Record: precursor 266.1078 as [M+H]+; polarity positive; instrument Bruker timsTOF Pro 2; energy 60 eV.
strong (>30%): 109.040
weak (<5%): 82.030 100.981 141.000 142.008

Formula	C11H15N5OS
Smiles	CC(C)Cc1nnc(NC(=O)c2ccnn2C)s1
